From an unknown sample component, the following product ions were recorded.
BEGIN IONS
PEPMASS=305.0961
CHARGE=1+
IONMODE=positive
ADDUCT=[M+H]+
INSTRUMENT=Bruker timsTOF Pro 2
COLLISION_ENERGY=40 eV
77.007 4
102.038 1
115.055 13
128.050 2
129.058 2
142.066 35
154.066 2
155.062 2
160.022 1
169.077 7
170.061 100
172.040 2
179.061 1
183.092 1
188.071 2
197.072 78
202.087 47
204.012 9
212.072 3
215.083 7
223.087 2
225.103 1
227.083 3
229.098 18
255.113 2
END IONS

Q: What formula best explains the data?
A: C15H16N2O3S
Q: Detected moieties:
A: ester; methoxy; aniline nitrogen; benzene ring; pyridine
Q: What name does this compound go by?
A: methyl 4-(1-oxo-1lambda4-thiomorpholin-4-yl)quinoline-3-carboxylate
Q: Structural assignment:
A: O(C)C(=O)c1cnc2ccccc2c1N1CCS(=O)CC1
